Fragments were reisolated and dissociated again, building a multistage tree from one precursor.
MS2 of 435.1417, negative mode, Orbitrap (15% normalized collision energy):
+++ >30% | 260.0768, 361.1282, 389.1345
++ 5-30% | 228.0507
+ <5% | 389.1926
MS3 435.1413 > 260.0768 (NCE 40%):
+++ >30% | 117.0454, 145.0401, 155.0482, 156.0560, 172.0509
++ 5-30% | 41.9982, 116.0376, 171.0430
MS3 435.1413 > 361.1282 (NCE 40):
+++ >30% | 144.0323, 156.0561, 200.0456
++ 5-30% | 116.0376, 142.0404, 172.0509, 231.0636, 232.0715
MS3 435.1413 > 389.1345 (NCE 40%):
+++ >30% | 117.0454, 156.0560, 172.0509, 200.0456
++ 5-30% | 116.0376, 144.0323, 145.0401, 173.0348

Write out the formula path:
C21H19N6O5- -(C10H9NO2)-> C11H10N5O3-
C21H19N6O5- -(CH2O2)-> C20H17N6O3-
ADDUCT: [M+HCOO]-
FORMULA: C20H18N6O3
SMILES: COC(=O)C(Cc1c[nH]c2ccccc12)NC(=O)c1ccc(-n2cnnn2)cc1
